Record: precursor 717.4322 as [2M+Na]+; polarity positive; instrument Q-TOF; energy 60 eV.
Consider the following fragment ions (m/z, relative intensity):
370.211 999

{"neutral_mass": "347.2209", "formula": "C19H29N3O3", "precursor_ion": "C38H58N6NaO6+", "fragments": "370.211 C19H29N3NaO3+"}
